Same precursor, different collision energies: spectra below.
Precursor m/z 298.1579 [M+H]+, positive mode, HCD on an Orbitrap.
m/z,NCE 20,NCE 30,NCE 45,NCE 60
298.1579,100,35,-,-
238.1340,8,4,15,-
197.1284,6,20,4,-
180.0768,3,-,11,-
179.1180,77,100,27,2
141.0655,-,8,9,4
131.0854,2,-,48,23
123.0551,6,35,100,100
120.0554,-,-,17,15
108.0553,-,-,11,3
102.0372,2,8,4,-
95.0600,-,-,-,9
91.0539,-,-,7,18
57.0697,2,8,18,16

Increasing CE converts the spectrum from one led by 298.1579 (C14H24N3O2S+) to one led by 123.0551 (C6H7N2O+).
{"fragments": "179.1180 C10H15N2O+, 123.0551 C6H7N2O+, 120.0554 C6H6N3+, 108.0553 C5H6N3+, 57.0697 C4H9+", "formula": "C14H23N3O2S", "smiles": "[O-][S+]1CCN(C(=O)c2cnn(CC(C)C)c2CC)CC1"}
